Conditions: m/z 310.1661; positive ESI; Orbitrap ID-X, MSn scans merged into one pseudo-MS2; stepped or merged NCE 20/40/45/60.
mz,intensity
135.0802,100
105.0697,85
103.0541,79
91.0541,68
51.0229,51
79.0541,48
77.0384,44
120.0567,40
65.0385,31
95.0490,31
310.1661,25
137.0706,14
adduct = [M+H]+
formula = C17H19N5O
groups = methoxy, benzene ring, pyrazole, pyrimidine
name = N-[2-(2-methoxyphenyl)ethyl]-6-(4-methyl-1H-pyrazol-1-yl)pyrimidin-4-amine
smiles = COc1ccccc1CCNc1cc(-n2cc(C)cn2)ncn1
